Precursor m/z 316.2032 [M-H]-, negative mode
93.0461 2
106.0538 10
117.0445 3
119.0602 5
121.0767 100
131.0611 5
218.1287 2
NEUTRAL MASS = 317.2103
CANDIDATE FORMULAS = C18H27N3O2 (+0.5 ppm), C15H28FN3O3 (-3.1 ppm), C13H28ClN7 (+3.2 ppm), C17H32ClNO2 (-5.3 ppm), C11H24FN9O (+5.3 ppm); 11 CHNOPSFCl formulas within 10 ppm
FORMULA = C18H27N3O2
SMILES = CCc1cccnc1NC(=O)C1CCCN1C(=O)CC(C)(C)C
INSTRUMENT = Bruker timsTOF Pro 2
COLLISION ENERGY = 60 eV
CCS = 179.5
